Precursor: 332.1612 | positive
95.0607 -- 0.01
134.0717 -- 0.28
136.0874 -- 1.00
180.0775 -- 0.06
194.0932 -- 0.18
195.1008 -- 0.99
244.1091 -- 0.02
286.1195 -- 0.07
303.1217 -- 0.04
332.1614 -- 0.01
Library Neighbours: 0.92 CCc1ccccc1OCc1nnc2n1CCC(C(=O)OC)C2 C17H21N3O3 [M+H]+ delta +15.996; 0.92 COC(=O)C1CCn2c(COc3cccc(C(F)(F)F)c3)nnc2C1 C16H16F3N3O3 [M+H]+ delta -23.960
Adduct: [M+H]+
Formula: C17H21N3O4
Fragments: 303.1217 C15H17N3O4+, 286.1195 C15H16N3O3+, 194.0932 C9H12N3O2+, 180.0775 C8H10N3O2+, 136.0874 C7H10N3+, 134.0717 C7H8N3+
Neutral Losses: C2H6O (ethanol) to 286.1195
Smiles: CCOc1ccccc1OCc1nnc2n1CCC(C(=O)OC)C2
Instrument: Bruker timsTOF Pro 2
Collision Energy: 40 eV
Ccs: 177.2
